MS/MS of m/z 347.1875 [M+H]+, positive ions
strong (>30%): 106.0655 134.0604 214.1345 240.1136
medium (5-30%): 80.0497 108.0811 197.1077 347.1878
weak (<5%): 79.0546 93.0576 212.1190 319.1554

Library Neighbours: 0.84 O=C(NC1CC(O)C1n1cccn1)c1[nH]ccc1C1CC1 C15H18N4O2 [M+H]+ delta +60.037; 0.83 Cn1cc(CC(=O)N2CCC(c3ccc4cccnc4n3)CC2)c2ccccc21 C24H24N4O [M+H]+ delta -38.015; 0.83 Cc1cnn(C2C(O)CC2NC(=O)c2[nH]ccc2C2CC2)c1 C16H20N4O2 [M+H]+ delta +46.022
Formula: C21H22N4O
Fragments: 240.1136 C14H14N3O+; 214.1345 C13H16N3+; 197.1077 C13H13N2+; 134.0604 C8H8NO+; 108.0811 C7H10N+; 106.0655 C7H8N+; 80.0497 C5H6N+; 79.0546 C6H7+
Rdbe: 13
Smiles: c1(-c2cccc(NC(=O)c3cc[nH]c3C3CC3)c2)cn2c(n1)CCCC2
Name: 2-cyclopropyl-N-(3-{5H,6H,7H,8H-imidazo[1,2-a]pyridin-2-yl}phenyl)-1H-pyrrole-3-carboxamide
Instrument: Bruker timsTOF Pro 2
Collision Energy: 40 eV
Ccs: 195.4
